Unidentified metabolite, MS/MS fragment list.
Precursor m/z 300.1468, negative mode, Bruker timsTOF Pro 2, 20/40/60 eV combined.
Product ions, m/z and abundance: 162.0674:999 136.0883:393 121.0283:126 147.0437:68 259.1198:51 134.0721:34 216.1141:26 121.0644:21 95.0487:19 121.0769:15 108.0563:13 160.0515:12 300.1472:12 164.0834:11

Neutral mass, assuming [M-H]-: 300.1468 + 1.0073 = 301.1541 Da.
Elemental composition C15H19N5O2 (+0.7 ppm, RDBE 9), picked from 23 formulas within 10 ppm.
Fragment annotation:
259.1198 C13H15N4O2-, loss of acetonitrile (C2H3N)
162.0674 C8H8N3O-, loss of C7H10N2O
136.0883 C7H10N3-, loss of C8H8N2O2
134.0721 C7H8N3-, loss of C8H10N2O2
The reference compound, Cc1noc(C2CC2)c1NC(=O)Nc1cc(C2CC2C)n[nH]1, has the formula C15H19N5O2.
Isomers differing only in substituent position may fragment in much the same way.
